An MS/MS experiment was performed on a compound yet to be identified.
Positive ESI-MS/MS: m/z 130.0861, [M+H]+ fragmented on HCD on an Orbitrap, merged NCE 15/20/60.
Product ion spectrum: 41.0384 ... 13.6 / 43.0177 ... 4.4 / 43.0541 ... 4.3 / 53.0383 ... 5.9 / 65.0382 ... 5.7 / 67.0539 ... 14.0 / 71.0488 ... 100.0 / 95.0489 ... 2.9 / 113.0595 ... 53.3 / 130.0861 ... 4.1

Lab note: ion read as [M+H]+, so M = 130.0861 - 1.0073 = 129.0788 Da.
No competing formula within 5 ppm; C6H11NO2 fits at -1.2 ppm with RDBE 2.
Reading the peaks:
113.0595 C6H9O2+, loss of ammonia (H3N)
71.0488 C4H7O+, loss of C2H5NO
67.0539 C5H7+, loss of CH5NO2
65.0382 C5H5+, loss of CH7NO2
53.0383 C4H5+, loss of C2H7NO2
43.0177 C2H3O+, loss of C4H9NO
41.0384 C3H5+, loss of C3H7NO2
Structural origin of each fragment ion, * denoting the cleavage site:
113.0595 *C(C=C)CCC(=O)O
67.0539 *CCC(*)C=C
65.0382 *CCC(*)C=C
53.0383 *CC(*)C=C
Q: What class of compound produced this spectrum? Carboxylic acids and derivatives / Amino acids, peptides, and analogues
Our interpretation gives vigabatrin (C6H11NO2): C=CC(N)CCC(=O)O
